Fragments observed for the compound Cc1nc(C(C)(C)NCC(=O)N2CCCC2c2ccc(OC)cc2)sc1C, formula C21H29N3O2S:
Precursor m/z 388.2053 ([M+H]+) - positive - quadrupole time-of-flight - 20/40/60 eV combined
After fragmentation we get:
"Peak m/z","Abundance"
"87.027","4"
"114.038","2"
"127.087","3"
"154.069","100"
"161.097","10"
"235.145","25"
"275.177","12"
